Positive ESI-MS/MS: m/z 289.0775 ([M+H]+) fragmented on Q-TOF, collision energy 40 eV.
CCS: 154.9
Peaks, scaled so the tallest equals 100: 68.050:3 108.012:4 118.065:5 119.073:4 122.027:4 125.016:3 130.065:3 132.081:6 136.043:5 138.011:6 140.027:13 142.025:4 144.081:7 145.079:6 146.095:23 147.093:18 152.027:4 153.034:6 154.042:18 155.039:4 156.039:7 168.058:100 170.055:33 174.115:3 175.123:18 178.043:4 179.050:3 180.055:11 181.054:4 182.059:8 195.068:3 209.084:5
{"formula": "C12H17ClN2O2S", "smiles": "CS(=O)(=O)N1CCCN(c2ccccc2Cl)CC1", "name": "1-(2-chlorophenyl)-4-methanesulfonyl-1,4-diazepane"}
